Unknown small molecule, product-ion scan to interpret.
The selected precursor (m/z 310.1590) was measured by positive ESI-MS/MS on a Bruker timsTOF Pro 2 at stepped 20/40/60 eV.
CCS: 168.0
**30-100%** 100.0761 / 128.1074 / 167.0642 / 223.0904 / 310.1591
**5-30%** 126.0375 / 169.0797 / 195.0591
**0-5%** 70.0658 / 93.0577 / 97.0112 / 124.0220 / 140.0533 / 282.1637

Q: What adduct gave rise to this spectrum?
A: [M+H]+
Q: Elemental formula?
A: C15H23N3O2S
Q: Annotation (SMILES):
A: O=C1CN(CCCN2CCOCC2)CCN1c1cccs1
Q: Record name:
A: 4-[3-(morpholin-4-yl)propyl]-1-(thiophen-2-yl)piperazin-2-one
